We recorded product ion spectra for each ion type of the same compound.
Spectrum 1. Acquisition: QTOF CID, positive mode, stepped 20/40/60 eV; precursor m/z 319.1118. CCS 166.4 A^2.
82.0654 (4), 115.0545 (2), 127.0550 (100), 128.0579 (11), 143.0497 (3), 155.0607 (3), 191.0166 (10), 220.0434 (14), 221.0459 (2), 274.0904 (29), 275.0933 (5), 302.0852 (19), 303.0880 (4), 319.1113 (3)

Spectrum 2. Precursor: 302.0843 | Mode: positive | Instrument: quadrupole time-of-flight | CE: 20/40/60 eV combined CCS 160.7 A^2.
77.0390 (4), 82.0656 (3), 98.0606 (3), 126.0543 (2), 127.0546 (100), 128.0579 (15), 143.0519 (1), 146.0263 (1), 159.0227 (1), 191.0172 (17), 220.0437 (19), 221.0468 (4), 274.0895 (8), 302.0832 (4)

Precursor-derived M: 318.1045 from 319.1118 as [M+H]+; 318.1036 from 302.0843 as [M+H-NH3]+.
Candidate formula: C16H18N2O3S. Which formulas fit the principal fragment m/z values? from the [M+H-NH3]+ precursor, 274.0895 C15H16NO2S+; 220.0437 C11H10NO2S+; 191.0172 C10H7O2S+; 127.0546 C10H7+; 77.0390 C6H5+. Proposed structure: NC(=O)C1CCN(S(=O)(=O)c2cccc3ccccc23)CC1. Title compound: 1-(naphthalene-1-sulfonyl)piperidine-4-carboxamide.
